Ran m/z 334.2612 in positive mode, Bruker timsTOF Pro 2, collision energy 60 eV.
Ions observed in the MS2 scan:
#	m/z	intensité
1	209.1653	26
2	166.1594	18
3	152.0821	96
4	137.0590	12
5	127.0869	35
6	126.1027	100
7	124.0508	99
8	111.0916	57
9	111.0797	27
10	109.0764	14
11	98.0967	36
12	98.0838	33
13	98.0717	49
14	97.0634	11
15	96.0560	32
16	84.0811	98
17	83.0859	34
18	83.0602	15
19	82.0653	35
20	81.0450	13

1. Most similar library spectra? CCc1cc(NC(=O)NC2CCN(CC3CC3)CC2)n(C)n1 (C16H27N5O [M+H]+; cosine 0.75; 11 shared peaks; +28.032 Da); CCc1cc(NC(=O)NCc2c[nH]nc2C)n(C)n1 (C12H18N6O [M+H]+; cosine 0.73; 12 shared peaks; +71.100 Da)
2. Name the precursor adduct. [M+H]+
3. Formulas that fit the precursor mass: C16H36N3O2P (-1.8 ppm), C17H36ClN3O (-2.3 ppm), C18H31N5O (+3.2 ppm), C17H35NO5 (+7.2 ppm); 7 CHNOPSFCl formulas within 10 ppm
4. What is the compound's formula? C18H31N5O
5. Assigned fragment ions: 152.0821 C7H10N3O+; 126.1027 C6H12N3+; 124.0508 C5H6N3O+; 111.0916 C6H11N2+; 84.0811 C5H10N+
6. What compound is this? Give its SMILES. CCc1cc(NC(=O)NC2CCN(CC3CCCC3)CC2)n(C)n1
